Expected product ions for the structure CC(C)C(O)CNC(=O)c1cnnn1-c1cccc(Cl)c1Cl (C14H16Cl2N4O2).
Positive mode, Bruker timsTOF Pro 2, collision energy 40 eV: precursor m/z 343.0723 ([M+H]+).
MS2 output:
intense, 30-100% at m/z 151.0186 213.9936 [C8H6Cl2N3+].
moderate, 5-30% at m/z 144.9609 [C6H3Cl2+] 145.9685 [C6H4Cl2+] 158.9762 171.9717 268.9989 [C10H7Cl2N4O+].
faint, 0-5% at m/z 123.0003.
Ion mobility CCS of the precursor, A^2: 175.6
